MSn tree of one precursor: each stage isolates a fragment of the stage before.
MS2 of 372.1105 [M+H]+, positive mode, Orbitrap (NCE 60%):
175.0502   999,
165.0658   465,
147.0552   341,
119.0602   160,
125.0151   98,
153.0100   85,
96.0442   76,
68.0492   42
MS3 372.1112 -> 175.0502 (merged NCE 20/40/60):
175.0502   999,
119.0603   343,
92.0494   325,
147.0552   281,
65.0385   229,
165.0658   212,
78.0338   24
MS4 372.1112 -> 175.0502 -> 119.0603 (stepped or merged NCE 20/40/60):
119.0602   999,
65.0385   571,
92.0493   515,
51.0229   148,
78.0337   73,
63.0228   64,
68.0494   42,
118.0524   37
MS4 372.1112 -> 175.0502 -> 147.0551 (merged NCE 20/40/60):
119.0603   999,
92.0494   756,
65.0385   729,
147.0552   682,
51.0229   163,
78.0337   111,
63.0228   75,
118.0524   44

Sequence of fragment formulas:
C19H19ClN3O3+ -(C10H12ClNO)-> C9H7N2O2+ -(C2O2)-> C7H7N2+
C19H19ClN3O3+ -(C10H12ClNO)-> C9H7N2O2+ -(CO)-> C8H7N2O+
{"formula": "C19H18ClN3O3", "smiles": "Cn1c(=O)[nH]c2cc(C(=O)N3CCC(Oc4ccccc4Cl)C3)ccc21"}
